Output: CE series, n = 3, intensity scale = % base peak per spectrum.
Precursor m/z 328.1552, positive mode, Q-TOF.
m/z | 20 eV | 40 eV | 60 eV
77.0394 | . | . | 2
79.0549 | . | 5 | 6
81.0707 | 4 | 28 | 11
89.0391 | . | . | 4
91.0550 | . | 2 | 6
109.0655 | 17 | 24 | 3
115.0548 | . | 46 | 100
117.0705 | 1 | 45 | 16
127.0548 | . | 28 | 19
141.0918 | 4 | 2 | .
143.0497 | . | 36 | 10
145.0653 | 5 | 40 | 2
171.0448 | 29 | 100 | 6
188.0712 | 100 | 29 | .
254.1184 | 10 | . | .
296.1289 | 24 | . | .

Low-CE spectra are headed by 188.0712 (C11H10NO2+); high-CE spectra are headed by 115.0548 (C9H7+).
1. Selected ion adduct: [M+H]+
2. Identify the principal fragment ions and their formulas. 296.1289 C18H18NO3+; 254.1184 C16H16NO2+; 188.0712 C11H10NO2+; 171.0448 C11H7O2+; 145.0653 C10H9O+; 143.0497 C10H7O+; 127.0548 C10H7+; 117.0705 C9H9+
3. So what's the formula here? C19H21NO4
4. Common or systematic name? methyl 2-{1-[3-(furan-3-yl)benzamido]cyclopentyl}acetate
5. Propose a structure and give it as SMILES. c1cc(C(=O)NC2(CC(=O)OC)CCCC2)cc(-c2ccoc2)c1
